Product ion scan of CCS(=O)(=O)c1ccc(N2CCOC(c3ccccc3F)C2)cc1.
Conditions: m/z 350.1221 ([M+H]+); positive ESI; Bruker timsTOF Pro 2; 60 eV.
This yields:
104.0506 (16), 109.0454 (66, C7H6F+), 118.0656 (27, C8H8N+), 151.0094 (17), 165.0710 (31, C10H10FO+), 185.0729 (16), 211.0798 (30), 212.0876 (100, C14H11FN+)
CCS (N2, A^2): 188.4
